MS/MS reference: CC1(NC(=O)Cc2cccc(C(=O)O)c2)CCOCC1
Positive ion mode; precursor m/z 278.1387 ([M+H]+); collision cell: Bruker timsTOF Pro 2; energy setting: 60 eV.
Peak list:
# High [>30%]
89.0390, 116.0497
# Mid [5-30%]
77.0389, 79.0546, 91.0546, 106.0659, 107.0500, 117.0335, 134.0611, 135.0446, 162.0543
# Low [<5%]
81.0698
